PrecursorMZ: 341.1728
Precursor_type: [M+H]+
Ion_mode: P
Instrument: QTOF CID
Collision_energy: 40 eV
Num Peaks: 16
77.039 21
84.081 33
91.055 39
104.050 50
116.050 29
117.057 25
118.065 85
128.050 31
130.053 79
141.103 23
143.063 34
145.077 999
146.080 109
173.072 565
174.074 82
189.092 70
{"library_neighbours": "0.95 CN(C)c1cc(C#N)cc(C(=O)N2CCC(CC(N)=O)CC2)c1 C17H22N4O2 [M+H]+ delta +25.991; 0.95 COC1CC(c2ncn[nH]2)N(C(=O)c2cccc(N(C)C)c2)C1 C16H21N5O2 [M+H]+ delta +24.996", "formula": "C17H20N6O2", "fragments": "173.072 C10H9N2O+; 145.077 C9H9N2+; 130.053 C8H6N2+; 128.050 C9H6N+; 118.065 C8H8N+; 104.050 C7H6N+; 84.081 C5H10N+", "diagnostic_ions": "84.081 = tetrahydropyridinium (piperidine type), 77.039 = phenyl", "smiles": "CN(C)c1cc(C#N)cc(C(=O)N2CCCCC2c2nc(=O)[nH][nH]2)c1"}
